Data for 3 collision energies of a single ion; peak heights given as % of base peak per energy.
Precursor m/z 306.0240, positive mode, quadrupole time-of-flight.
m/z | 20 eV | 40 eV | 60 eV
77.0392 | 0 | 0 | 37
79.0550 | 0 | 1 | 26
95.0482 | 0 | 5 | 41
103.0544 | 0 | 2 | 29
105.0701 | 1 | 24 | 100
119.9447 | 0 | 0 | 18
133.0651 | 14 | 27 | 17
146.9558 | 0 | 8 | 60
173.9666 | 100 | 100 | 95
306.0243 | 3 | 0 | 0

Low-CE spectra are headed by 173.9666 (C4H5BrN3+); high-CE spectra are headed by 105.0701 (C8H9+).
- Adduct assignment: [M+H]+
- Major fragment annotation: 173.9666 C4H5BrN3+; 133.0651 C9H9O+; 105.0701 C8H9+; 103.0544 C8H7+; 95.0482 C6H7O+; 79.0550 C6H7+; 77.0392 C6H5+
- Identify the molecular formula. C13H12BrN3O
- Putative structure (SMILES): Brc1cncnc1NC1CCOc2ccccc21
